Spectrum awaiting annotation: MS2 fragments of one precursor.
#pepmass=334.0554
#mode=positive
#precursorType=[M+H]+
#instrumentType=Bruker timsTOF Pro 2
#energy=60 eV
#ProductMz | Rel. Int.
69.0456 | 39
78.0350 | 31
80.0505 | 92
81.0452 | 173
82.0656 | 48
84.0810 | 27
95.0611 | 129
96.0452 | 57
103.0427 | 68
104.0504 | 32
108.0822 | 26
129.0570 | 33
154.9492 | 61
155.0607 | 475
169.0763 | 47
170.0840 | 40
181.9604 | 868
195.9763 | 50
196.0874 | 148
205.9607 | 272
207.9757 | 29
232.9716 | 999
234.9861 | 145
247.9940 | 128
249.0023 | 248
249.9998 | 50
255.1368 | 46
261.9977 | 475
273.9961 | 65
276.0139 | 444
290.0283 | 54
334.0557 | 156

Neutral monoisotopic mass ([M+H]+): 334.0554 - 1.0073 = 333.0481 Da
The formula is C15H16BrN3O (+1.3 ppm, RDBE 9).
Here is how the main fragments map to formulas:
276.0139 C12H11BrN3+, loss of C3H6O
273.9961 C12H9BrN3+, loss of C3H8O
261.9977 C11H9BrN3+, loss of C4H8O
234.9861 C10H8BrN2+, loss of C5H9NO
232.9716 C10H6BrN2+, loss of C5H11NO
196.0874 C12H10N3+, loss of C3H7BrO
155.0607 C10H7N2+, loss of C5H10BrNO
81.0452 C4H5N2+, loss of C11H12BrNO
80.0505 C5H6N+, loss of C10H11BrN2O
In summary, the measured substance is O1CCCN(c2ccnc(-c3ccc(Br)cc3)n2)CC1, of composition C15H16BrN3O.
